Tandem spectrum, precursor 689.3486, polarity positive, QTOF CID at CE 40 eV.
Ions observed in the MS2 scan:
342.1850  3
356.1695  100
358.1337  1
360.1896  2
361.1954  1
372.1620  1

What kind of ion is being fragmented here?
[2M+Na]+
State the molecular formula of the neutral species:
C16H23N5O3
Peak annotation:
356.1695 C16H23N5NaO3+
